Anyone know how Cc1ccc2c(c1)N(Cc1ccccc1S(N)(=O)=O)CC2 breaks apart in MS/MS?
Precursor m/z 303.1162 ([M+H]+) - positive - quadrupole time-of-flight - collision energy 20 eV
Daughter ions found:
```text
303.1164	100 "C16H19N2O2S+"
286.0863	7
224.1346	2
207.1053	10 "C15H13N+"
133.0903	57
133.0871	13 "C9H11N+"
132.0814	24 "C9H10N+"
```
